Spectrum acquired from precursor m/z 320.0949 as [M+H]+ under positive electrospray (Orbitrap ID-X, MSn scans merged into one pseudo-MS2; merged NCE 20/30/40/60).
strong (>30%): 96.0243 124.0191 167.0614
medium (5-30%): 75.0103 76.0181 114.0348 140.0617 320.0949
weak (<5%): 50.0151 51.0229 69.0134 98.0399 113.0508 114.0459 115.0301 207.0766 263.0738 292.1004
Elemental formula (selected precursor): C14H12F2N5O2+. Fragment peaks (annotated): 292.1004 C13H12F2N5O+; 167.0614 C8H8FN2O+; 140.0617 C6H7FN3+; 124.0191 C6H3FNO+; 96.0243 C5H3FN+; 76.0181 C5H2N+. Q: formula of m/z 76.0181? C5H2N+. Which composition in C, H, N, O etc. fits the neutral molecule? C14H11F2N5O2. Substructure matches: amide, lactam, pyridine, piperazine, pyrimidine, aryl fluoride. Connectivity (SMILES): O=C(c1cncc(F)c1)N1CCN(c2ncc(F)cn2)C(=O)C1.
